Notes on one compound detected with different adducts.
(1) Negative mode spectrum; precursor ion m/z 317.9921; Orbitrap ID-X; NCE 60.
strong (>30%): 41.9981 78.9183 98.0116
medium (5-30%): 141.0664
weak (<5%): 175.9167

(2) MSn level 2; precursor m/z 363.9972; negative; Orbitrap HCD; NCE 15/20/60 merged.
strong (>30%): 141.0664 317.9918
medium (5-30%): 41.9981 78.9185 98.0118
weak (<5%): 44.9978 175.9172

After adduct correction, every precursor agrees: 318.9994 from 317.9921 as [M-H]-; 318.9990 from 363.9972 as [M+HCOO]-.
{"formula": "C10H14BrN3O2S", "fragments": "from the [M-H]- precursor, 141.0664 C6H9N2O2-, 98.0116 C3H2N2O2-, 78.9183 Br-, 41.9981 CNO-", "smiles": "CC(C)C(NC(=O)Nc1cscc1Br)C(N)=O"}
